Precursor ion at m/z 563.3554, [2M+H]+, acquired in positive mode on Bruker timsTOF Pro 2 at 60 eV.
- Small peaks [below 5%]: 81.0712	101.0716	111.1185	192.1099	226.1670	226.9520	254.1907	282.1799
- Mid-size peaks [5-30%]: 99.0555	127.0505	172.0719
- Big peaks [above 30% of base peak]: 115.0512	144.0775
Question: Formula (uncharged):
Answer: C14H23N3O3
Question: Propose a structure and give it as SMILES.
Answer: CC1CCCC(NC(=O)C(=O)N2CCNC(=O)C2)CC1
